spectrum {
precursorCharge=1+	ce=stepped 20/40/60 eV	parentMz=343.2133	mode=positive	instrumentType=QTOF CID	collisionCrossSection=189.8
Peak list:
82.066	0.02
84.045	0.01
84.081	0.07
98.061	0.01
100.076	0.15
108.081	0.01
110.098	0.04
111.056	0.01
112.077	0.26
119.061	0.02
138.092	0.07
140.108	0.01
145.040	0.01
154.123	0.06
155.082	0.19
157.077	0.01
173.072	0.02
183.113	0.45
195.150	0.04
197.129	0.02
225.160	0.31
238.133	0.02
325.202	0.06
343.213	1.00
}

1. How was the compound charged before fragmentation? [M+H]+
2. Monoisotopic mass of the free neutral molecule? 342.2056
3. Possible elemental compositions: C19H26N4O2 (+1.3 ppm), C19H34OS2 (+2.7 ppm), C11H31ClN8S (-6.0 ppm), C13H31ClN4O4 (+7.7 ppm); 34 CHNOPSFCl formulas within 10 ppm
4. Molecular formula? C19H26N4O2
5. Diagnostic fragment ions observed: 100.076 = methylene-morpholinium
6. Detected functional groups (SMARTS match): amide, tertiary amine, benzene ring, morpholine, pyrrolidine, imidazole
7. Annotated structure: CC1CN(C(=O)CCn2cnc3ccccc32)CC1N1CCOCC1
8. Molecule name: 3-(1H-1,3-benzodiazol-1-yl)-1-[3-methyl-4-(morpholin-4-yl)pyrrolidin-1-yl]propan-1-one
